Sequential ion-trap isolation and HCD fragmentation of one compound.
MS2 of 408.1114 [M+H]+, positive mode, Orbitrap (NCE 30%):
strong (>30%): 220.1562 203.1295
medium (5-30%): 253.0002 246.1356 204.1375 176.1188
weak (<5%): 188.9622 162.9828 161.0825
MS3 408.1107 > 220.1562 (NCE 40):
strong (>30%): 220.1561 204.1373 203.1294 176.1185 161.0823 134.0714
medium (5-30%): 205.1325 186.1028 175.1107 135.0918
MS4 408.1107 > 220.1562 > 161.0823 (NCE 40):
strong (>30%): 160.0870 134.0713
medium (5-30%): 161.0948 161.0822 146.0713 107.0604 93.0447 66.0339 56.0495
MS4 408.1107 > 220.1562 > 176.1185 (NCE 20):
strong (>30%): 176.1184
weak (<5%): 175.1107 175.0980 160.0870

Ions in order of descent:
C17H20Cl2N7O+ -(C6H2Cl2N2O)-> C11H18N5+ -(C3H9N)-> C8H9N4+
C17H20Cl2N7O+ -(C6H2Cl2N2O)-> C11H18N5+ -(CH4N2)-> C10H14N3+
1. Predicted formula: C17H19Cl2N7O
2. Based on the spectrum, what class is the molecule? Pyrazolopyridines
3. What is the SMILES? Cc1nn(C)c2nc(NNC(=O)Nc3cc(Cl)nc(Cl)c3)cc(C(C)C)c12
